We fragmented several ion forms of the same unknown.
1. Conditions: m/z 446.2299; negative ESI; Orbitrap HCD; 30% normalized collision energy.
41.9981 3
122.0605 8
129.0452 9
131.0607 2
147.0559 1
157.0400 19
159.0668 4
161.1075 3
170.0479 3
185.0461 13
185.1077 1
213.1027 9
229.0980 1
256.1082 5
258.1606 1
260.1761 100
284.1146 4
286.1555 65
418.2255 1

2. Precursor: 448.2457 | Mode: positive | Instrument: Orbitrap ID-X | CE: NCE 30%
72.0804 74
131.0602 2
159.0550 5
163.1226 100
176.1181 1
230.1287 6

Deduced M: 447.2372 from 446.2299 as [M-H]-, 447.2384 from 448.2457 as [M+H]+.
{"formula": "C24H29N7O2", "fragments": "from the [M-H]- precursor, 286.1555 C16H20N3O2-; 260.1761 C15H22N3O-; 213.1027 C13H13N2O-; 185.0461 C9H5N4O-; 129.0452 C8H5N2-", "smiles": "CCCC(NC(=O)Cc1ccc(-n2cnnn2)cc1)C(=O)Nc1cccc(N2CCCC2)c1"}
